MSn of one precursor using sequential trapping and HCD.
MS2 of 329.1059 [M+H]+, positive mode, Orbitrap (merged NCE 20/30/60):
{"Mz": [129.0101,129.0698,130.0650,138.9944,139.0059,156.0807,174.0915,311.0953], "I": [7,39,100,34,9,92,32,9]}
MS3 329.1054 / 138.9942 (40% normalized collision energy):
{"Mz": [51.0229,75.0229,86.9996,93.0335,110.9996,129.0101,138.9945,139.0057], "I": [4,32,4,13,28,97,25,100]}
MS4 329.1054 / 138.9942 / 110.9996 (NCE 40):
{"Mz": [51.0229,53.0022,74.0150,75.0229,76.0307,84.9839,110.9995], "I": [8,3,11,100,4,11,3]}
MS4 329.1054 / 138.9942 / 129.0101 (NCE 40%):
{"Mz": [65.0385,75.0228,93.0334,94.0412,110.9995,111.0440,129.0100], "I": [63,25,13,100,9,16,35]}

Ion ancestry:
C18H18ClN2O2+, minus C11H14N2O gives C7H4ClO+, minus CO gives C6H4Cl+
Formula	C18H17ClN2O2
Smiles	O=C(NC(CO)Cc1c[nH]c2ccccc12)c1ccc(Cl)cc1
